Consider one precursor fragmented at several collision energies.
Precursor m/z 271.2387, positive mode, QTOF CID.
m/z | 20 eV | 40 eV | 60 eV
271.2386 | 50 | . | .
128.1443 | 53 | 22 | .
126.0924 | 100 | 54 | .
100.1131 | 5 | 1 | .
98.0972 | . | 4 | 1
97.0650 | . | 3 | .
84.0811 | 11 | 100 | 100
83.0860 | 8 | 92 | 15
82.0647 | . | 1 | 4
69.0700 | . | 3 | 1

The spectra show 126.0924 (C7H12NO+) as the strongest signal at low energy, with 84.0811 (C5H10N+) taking its place at high energy.
Question: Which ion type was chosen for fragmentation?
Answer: [M+H]+
Question: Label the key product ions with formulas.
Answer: 128.1443 C8H18N+, 126.0924 C7H12NO+, 84.0811 C5H10N+, 83.0860 C6H11+
Question: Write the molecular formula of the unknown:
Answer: C15H30N2O2
Question: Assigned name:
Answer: N-[4-hydroxy-2-(2-methylpropyl)butyl]-2,2-dimethylpyrrolidine-1-carboxamide
Question: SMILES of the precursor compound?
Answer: CC(C)CC(CCO)CNC(=O)N1CCCC1(C)C
